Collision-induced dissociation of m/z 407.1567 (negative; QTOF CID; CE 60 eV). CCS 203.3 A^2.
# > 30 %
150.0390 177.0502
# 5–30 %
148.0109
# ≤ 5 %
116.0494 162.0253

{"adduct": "[M-H]-", "formula": "C22H24N4O2S", "groups": "lactam, urea, benzene ring, thiazole", "smiles": "C1(CNC(=O)Nc2nc3ccc(CC)cc3s2)CC(=O)N(Cc2ccccc2)C1"}
